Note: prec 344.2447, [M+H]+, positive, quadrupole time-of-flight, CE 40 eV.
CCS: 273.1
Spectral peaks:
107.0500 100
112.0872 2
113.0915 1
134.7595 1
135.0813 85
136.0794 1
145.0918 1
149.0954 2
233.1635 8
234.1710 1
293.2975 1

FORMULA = C19H29N5O
SMILES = CCOc1ccc(CN2CCN(Cc3nnc(CC)n3C)CC2)cc1
